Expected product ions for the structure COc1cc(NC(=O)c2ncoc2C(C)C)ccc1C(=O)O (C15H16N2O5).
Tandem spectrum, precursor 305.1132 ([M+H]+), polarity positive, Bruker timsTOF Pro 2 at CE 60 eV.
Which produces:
Ion m/z  intensity %
79.042  12
82.066  56
90.035  11
92.050  15
96.009  22
107.037  26
108.021  34
110.061  22
120.045  8
133.016  33
135.032  12
136.016  7
138.055  100
150.055  36
151.040  21
176.036  26
CCS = 175.1
